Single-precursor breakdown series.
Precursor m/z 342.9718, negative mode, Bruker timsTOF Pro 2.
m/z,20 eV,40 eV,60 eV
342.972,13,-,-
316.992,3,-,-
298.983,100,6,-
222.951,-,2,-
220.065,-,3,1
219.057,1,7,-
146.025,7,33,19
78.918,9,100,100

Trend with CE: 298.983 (C14H8BrN2O-) dominant early, 78.918 (Br-) dominant late.
1. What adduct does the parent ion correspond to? [M-H]-
2. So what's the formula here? C15H9BrN2O3
3. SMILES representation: O=C(O)c1ccccc1-c1nnc(-c2ccc(Br)cc2)o1
